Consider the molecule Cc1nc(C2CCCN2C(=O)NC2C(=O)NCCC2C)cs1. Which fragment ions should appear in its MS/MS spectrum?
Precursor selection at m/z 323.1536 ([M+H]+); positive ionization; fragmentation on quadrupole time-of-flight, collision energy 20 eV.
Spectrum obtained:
129.1028 = 0.03 (C6H13N2O+) / 152.0533 = 0.07 (C8H10NS+) / 169.0802 = 1.00 (C8H13N2S+) / 195.0592 = 0.26 (C9H11N2OS+) / 323.1543 = 0.07 (C15H23N4O2S+)
